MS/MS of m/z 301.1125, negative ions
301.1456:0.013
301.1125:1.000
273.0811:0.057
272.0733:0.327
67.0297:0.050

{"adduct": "[M-H]-", "candidate_formulas": "C15H18N4OS (-1.2 ppm), C15H24ClO2P (-1.5 ppm), C17H19ClN2O (+3.9 ppm), C12H24F2O2S2 (+4.0 ppm), C12H19FN4O2S (-5.0 ppm); 19 CHNOPSFCl formulas within 5 ppm", "formula": "C15H18N4OS", "groups": "benzene ring; imidazole; thiazole", "smiles": "CCOc1cccc2sc(NCCCn3ccnc3)nc12", "instrument": "Orbitrap ID-X", "collision_energy": "NCE 20%"}
